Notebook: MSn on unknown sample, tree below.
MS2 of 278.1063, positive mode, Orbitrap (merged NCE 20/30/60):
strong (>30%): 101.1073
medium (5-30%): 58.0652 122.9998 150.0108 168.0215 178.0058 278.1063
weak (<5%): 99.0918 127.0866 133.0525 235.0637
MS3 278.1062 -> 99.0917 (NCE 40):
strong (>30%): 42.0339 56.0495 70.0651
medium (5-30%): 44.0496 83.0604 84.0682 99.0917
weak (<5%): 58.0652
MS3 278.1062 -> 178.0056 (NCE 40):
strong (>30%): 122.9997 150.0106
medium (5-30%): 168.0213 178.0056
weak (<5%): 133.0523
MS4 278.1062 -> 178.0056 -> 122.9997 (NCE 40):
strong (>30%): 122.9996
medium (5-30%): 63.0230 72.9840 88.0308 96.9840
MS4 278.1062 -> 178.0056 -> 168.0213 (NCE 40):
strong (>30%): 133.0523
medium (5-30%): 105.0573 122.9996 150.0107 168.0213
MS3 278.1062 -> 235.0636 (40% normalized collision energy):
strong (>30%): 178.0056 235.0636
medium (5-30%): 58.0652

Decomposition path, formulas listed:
C14H17ClN3O+ -(C9H6ClNO)-> C5H11N2+
C14H17ClN3O+ -(C5H12N2)-> C9H5ClNO+ -(C2HNO)-> C7H4Cl+
C14H17ClN3O+ -(C2H5N)-> C12H12ClN2O+
adduct	[M+H]+
formula	C14H16ClN3O
class	Indoles and derivatives / Indolecarboxylic acids and derivatives
smiles	CN1CCN(C(=O)c2cc3cc(Cl)ccc3[nH]2)CC1
